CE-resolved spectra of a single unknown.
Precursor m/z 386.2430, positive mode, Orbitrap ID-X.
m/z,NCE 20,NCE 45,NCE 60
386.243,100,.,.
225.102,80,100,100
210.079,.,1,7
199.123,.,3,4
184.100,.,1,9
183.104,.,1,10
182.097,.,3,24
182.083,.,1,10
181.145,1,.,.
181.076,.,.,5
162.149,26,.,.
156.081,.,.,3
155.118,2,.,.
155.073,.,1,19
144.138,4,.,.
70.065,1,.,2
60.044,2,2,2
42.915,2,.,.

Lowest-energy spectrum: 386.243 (C22H32N3O3+) on top. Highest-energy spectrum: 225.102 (C14H13N2O+) on top.
{"adduct": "[M+H]+", "formula": "C22H31N3O3", "smiles": "CC(NC(=O)NC(CO)CC(O)C(C)(C)C)c1ccc(-c2ccncc2)cc1"}
